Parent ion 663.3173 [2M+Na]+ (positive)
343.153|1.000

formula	C19H20N4O
fragments	343.153 C19H20N4NaO+
rdbe	12
instrument	Bruker timsTOF Pro 2
collision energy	60 eV
ccs	260.3
